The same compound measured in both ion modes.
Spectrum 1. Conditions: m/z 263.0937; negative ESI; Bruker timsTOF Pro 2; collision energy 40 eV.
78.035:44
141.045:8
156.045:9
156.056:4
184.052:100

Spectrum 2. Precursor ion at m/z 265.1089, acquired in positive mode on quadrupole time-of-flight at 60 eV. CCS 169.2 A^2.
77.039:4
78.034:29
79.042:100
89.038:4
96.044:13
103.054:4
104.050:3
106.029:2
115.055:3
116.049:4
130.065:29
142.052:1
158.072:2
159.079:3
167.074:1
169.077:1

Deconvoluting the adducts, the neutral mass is 264.1010 from 263.0937 as [M-H]-; 264.1016 from 265.1089 as [M+H]+.
Q: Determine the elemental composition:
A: C15H12N4O
Q: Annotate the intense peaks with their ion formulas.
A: from the [M-H]- precursor, 184.052 C10H6N3O-; 156.056 C9H6N3-; 141.045 C9H5N2-; 78.035 C5H4N-
Q: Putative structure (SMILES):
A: c1(NC(=O)c2ccncc2)ccc(-c2cc[nH]n2)cc1
